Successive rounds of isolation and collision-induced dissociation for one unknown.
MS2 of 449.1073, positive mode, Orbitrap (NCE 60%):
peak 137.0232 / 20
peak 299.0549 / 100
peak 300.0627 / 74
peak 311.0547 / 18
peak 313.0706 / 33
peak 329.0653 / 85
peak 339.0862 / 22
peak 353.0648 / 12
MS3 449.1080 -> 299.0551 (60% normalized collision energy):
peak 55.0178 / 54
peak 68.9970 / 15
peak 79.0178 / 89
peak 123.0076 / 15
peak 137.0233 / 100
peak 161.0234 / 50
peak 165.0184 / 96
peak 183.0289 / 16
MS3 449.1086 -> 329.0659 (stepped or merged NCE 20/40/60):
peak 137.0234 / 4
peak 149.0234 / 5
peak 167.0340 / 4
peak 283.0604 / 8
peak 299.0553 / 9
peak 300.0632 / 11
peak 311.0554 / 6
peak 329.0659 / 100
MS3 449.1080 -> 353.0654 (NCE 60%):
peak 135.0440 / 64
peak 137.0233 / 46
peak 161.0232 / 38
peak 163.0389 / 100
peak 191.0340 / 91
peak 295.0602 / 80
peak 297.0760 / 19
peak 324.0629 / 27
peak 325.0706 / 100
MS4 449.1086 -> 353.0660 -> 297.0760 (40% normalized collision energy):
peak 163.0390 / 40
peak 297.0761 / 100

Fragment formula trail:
C21H21O11+ -(C5H10O5)-> C16H11O6+
C21H21O11+ -(C4H8O4)-> C17H13O7+
C21H21O11+ -(C2H8O4)-> C19H13O7+ -(C2O2)-> C17H13O5+
What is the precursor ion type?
[M+H]+
So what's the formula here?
C21H20O11
Assigned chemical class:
Flavonoid glycosides
Which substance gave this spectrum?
Orientin
Structural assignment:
O=c1cc(-c2ccc(O)c(O)c2)oc2c(C3OC(CO)C(O)C(O)C3O)c(O)cc(O)c12
